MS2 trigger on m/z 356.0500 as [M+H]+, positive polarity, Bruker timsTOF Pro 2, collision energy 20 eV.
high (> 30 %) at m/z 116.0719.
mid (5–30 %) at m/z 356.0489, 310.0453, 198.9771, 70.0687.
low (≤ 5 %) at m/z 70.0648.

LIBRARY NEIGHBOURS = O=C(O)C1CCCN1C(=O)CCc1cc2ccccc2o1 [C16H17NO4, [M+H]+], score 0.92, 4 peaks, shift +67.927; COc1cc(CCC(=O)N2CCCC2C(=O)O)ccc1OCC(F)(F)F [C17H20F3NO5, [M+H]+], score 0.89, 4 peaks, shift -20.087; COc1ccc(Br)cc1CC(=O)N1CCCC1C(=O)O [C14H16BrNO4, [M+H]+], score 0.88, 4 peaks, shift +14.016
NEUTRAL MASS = 355.0419
FORMULA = C15H18BrNO4
DIAGNOSTIC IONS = 70.0648 = pyrrolinium (proline/pyrrolidine immonium)
GROUPS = carboxylic acid, amide, methoxy, benzene ring, pyrrolidine, aryl bromide
NAME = 1-[3-(3-bromo-4-methoxyphenyl)propanoyl]pyrrolidine-2-carboxylic acid
SMILES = COc1ccc(CCC(=O)N2CCCC2C(=O)O)cc1Br
